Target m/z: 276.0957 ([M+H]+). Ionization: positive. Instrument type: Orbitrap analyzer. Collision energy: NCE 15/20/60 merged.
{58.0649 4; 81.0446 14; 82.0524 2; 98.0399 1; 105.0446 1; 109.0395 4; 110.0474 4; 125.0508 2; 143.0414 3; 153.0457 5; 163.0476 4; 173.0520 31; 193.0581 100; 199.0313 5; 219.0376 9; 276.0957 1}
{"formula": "C11H12F3N3O2", "fragments": "193.0581 C7H8F3N2O+, 173.0520 C7H7F2N2O+, 81.0446 C4H5N2+", "smiles": "FC(F)(F)Cn1cccc(NC(=O)NC2CC2)c1=O"}
